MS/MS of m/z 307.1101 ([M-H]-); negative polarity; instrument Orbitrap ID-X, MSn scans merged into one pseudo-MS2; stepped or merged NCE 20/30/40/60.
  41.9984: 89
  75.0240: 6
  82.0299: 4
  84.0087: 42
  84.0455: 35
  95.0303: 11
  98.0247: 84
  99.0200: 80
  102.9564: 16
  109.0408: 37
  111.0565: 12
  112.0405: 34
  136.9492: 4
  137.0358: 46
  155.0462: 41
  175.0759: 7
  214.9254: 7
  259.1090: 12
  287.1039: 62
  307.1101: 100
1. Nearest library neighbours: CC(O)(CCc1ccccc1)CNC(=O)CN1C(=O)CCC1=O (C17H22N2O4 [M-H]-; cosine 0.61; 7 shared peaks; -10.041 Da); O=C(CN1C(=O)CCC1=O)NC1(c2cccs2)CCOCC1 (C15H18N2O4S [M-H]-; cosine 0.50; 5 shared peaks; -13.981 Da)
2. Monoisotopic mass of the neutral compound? 308.1172
3. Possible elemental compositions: C15H17FN2O4 (+0.5 ppm), C16H21O4P (-1.2 ppm), C10H18ClFN6O2 (+3.2 ppm); 24 CHNOPSFCl formulas within 5 ppm
4. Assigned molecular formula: C15H17FN2O4
5. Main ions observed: 287.1039 C15H15N2O4-; 155.0462 C6H7N2O3-; 137.0358 C6H5N2O2-; 109.0408 C5H5N2O-; 99.0200 C3H3N2O2-; 98.0247 C4H4NO2-; 84.0087 C3H2NO2-; 41.9984 CNO-
6. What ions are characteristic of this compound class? 41.9984 = cyanate
7. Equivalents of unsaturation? 8
8. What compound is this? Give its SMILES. COC(CNC(=O)CN1C(=O)CCC1=O)c1cccc(F)c1
